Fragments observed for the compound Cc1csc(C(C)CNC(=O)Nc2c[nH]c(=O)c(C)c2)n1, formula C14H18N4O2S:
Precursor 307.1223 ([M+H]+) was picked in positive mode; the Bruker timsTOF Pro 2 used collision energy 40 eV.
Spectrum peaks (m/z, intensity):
intense (> 30 %) at m/z 151.051; 140.053; 128.054.
moderate (5–30 %) at m/z 183.059; 157.081; 133.040; 127.045; 125.071; 112.022.
faint (≤ 5 %) at m/z 126.038; 123.056; 113.030; 105.045; 73.011.
Ion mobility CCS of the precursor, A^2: 174.5
